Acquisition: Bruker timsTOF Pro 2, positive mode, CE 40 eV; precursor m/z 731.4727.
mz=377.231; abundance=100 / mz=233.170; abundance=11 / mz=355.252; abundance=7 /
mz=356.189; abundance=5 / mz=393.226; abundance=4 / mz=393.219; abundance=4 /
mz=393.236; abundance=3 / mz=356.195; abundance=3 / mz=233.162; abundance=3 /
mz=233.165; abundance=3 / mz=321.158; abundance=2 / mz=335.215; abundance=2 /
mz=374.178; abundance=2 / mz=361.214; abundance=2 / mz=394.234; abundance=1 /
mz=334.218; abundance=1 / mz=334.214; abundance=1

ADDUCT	[2M+Na]+
FORMULA	C21H30N4O
FRAGMENTS	377.231 C21H30N4NaO+
SMILES	Cc1ccc(CC2CN(C(=O)NC(C)Cc3c(C)nn(C)c3C)C2)cc1
